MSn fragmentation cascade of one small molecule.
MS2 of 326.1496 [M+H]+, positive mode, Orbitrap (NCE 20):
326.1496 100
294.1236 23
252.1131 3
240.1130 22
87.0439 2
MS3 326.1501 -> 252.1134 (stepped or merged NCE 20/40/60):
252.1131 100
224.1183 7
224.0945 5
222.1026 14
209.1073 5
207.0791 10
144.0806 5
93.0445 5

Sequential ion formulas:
C18H20N3O3+ -(C3H6O2)-> C15H14N3O+
{"formula": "C18H19N3O3", "smiles": "COC(=O)CCn1ccn2nc(-c3ccc(C)c(C)c3)cc2c1=O"}
